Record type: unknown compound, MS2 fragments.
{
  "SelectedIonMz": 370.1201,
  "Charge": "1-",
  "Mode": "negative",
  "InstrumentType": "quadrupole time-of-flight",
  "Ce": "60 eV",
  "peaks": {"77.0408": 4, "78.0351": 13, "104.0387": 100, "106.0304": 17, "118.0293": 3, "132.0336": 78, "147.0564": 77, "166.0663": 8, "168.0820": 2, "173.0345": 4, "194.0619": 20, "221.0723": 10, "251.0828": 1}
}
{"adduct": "[M-H]-", "formula": "C22H17N3O3", "smiles": "Cc1nc2cc(NC(=O)c3ccccc3NC(=O)c3ccccc3)ccc2o1"}
